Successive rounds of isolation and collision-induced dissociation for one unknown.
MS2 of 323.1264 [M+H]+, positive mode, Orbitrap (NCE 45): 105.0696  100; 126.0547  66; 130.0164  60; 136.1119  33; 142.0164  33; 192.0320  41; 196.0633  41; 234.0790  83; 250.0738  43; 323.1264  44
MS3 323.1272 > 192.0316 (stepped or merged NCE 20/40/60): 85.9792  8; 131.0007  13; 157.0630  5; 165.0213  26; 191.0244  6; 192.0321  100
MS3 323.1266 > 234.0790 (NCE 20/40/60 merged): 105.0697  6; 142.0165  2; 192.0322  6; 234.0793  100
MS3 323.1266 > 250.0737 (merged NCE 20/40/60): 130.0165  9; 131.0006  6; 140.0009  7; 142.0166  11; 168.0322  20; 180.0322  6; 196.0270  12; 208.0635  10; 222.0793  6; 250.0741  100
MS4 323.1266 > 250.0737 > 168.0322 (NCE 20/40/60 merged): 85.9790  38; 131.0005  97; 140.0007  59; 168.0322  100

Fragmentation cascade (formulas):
C15H20ClN4O2+ -(C6H13NO2)-> C9H7ClN3+
C15H20ClN4O2+ -(C3H7NO2)-> C12H13ClN3+
C15H20ClN4O2+ -(C3H7NO)-> C12H13ClN3O+ -(C5H6O)-> C7H7ClN3+
Formula	C15H19ClN4O2
Smiles	CN1CC2(CC3CCC(C2)N3c2ncc(Cl)cn2)OCC1=O
